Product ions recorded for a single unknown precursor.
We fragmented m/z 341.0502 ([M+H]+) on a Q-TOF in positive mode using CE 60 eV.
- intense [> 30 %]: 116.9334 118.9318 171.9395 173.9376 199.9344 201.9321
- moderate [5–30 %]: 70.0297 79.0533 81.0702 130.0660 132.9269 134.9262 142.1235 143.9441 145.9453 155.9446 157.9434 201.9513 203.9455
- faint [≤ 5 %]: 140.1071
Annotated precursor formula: C14H18BrN2O3+
From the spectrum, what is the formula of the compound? C14H17BrN2O3
Which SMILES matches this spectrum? O=C(c1c[nH]c(=O)c(Br)c1)N1CCOC2CCCCC21
